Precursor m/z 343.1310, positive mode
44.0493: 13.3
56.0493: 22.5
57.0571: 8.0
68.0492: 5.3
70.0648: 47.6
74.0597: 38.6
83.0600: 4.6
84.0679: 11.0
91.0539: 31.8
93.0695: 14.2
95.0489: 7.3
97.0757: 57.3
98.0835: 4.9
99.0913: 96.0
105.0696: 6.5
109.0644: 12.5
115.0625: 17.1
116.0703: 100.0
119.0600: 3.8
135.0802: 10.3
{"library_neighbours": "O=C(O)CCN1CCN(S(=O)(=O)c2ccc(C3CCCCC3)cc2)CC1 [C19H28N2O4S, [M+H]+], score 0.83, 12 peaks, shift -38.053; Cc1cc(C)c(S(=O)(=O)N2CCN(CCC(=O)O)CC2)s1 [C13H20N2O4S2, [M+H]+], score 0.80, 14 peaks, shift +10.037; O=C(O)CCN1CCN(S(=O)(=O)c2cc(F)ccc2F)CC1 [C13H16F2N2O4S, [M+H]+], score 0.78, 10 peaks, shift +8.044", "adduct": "[M+H]+", "neutral_mass": "342.1249", "candidate_formulas": "C16H23FN2OS2 (+0.4 ppm), C9H20F5N4O2P (-2.0 ppm), C15H22N2O5S (-3.6 ppm); 39 CHNOPSFCl formulas within 5 ppm", "formula": "C15H22N2O5S", "fragments": "116.0703 C5H10NO2+, 115.0625 C5H9NO2+, 99.0913 C5H11N2+, 97.0757 C5H9N2+, 91.0539 C7H7+, 74.0597 C3H8NO+, 70.0648 C4H8N+, 56.0493 C3H6N+", "groups": "carboxylic acid; methoxy; tertiary amine; sulfonamide; benzene ring; piperazine", "smiles": "COc1ccc(C)cc1S(=O)(=O)N1CCN(CCC(=O)O)CC1", "name": "3-[4-(2-methoxy-5-methylphenyl)sulfonylpiperazin-1-yl]propanoic acid", "instrument": "Orbitrap ID-X", "collision_energy": "NCE 60"}
